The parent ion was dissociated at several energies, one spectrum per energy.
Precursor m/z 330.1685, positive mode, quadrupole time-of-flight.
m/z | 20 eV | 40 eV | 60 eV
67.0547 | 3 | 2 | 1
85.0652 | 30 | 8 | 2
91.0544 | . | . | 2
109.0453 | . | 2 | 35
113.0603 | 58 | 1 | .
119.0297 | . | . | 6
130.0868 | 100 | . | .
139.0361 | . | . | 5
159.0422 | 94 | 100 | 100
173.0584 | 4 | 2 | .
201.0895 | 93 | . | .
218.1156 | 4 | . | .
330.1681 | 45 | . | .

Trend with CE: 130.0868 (C6H12NO2+) dominant early, 159.0422 (C8H6F3+) dominant late.
How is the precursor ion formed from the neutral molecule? [M+H]+
Formula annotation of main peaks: 201.0895 C11H12F3+, 159.0422 C8H6F3+, 130.0868 C6H12NO2+, 113.0603 C6H9O2+, 109.0453 C7H6F+, 85.0652 C5H9O+
What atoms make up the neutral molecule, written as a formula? C17H22F3NO2
Resolved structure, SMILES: CCCC(NC(=O)C1CCOCC1)c1cccc(C(F)(F)F)c1
